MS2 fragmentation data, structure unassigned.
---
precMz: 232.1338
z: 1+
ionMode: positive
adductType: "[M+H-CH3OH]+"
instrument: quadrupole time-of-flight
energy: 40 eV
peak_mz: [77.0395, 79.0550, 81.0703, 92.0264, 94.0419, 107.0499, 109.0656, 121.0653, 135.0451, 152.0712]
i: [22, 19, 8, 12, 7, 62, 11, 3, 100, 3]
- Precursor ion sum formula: C14H18NO2+
- Determine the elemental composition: C15H21NO3
- How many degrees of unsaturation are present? 6
- SMILES: COc1cccc(C(=O)NCCC2(OC)CCC2)c1
- Name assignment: 3-methoxy-N-[2-(1-methoxycyclobutyl)ethyl]benzamide
